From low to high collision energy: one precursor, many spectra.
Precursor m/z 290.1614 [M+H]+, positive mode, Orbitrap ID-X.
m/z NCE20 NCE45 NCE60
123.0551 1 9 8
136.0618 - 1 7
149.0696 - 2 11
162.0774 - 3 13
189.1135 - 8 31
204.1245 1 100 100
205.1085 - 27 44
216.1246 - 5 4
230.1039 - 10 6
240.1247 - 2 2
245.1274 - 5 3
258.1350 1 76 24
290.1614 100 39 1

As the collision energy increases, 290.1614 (C14H20N5O2+) gives way to 204.1245 (C10H14N5+) as the dominant ion.
Formula: C14H19N5O2
Smiles: COCCc1nc(-c2cnc(C3CCCC3)nc2N)no1
